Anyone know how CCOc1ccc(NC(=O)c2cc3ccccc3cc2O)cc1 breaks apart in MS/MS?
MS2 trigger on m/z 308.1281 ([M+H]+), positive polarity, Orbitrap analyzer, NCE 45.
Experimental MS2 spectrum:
{"mass_to_charge": [171.044, 110.060, 138.091, 108.044, 136.076, 145.065, 115.054, 262.087, 161.060], "relInt": [100, 18, 17, 11, 10, 8, 7, 4, 2], "ann": ["C11H7O2+", "C6H8NO+", "C8H12NO+", "C6H6NO+", "C8H10NO+", "C10H9O+", "C9H7+", "C17H12NO2+", ""]}
